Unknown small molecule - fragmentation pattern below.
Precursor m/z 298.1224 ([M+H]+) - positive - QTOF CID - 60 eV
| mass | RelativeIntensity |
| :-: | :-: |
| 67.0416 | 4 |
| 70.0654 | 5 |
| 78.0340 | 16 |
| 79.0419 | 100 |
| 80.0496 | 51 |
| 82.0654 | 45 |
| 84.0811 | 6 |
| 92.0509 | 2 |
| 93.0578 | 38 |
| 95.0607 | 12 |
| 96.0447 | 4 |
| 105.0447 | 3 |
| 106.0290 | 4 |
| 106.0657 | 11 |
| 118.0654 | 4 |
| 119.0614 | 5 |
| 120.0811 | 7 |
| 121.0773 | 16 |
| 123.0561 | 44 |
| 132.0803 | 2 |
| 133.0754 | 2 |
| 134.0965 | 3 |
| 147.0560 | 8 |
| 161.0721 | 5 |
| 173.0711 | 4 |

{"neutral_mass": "297.1147", "precursor_ion": "C13H20N3O3S+", "diagnostic_ions": "84.0811 = tetrahydropyridinium (piperidine type)", "formula": "C13H19N3O3S", "groups": "amide; sulfonamide; pyridine; piperidine", "name": "N-[1-(ethanesulfonyl)piperidin-4-yl]pyridine-4-carboxamide", "smiles": "CCS(=O)(=O)N1CCC(NC(=O)c2ccncc2)CC1"}
